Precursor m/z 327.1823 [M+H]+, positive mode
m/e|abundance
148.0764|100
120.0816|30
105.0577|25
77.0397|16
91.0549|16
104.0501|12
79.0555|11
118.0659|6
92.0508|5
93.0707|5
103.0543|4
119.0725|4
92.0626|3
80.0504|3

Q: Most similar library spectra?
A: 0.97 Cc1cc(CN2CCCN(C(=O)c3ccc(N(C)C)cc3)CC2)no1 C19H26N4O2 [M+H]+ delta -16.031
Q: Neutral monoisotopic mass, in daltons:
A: 326.1743
Q: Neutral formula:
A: C18H22N4O2
Q: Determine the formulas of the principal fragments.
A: 148.0764 C9H10NO+; 120.0816 C8H10N+; 105.0577 C7H7N+
Q: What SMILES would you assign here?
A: CN(C)c1ccc(C(=O)NCc2cc(=O)[nH]c(C3CCC3)n2)cc1
Q: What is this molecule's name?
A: N-[(2-cyclobutyl-6-oxo-1,6-dihydropyrimidin-4-yl)methyl]-4-(dimethylamino)benzamide
Q: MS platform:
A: Bruker timsTOF Pro 2
Q: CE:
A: 60 eV
Q: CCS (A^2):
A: 184.6
